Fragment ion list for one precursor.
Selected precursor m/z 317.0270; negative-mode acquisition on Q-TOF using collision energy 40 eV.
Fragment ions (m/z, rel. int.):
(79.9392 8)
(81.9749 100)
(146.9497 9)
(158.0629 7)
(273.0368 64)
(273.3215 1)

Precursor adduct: [M-H]-. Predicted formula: C11H14N2O5S2. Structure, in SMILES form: CC12COCC1CN(S(=O)(=O)c1csnc1C(=O)O)C2. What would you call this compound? 4-({3a-methyl-hexahydro-1H-furo[3,4-c]pyrrol-5-yl}sulfonyl)-1,2-thiazole-3-carboxylic acid.
